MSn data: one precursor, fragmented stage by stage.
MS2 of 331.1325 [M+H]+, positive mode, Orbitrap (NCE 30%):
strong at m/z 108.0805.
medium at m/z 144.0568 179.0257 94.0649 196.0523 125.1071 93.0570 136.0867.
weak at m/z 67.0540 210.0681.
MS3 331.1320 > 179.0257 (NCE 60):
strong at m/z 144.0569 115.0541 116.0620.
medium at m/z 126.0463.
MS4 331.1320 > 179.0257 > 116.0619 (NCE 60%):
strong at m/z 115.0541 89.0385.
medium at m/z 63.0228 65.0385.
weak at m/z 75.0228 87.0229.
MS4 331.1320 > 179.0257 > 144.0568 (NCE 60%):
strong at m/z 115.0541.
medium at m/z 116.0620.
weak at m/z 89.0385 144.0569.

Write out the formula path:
C17H20ClN4O+ -(C7H12N4)-> C10H8ClO+ -(CClO)-> C9H8+
C17H20ClN4O+ -(C7H12N4)-> C10H8ClO+ -(Cl)-> C10H8O+
formula: C17H19ClN4O
smiles: Cn1nnc2c1CCC(NC(=O)C1CC1c1ccc(Cl)cc1)C2
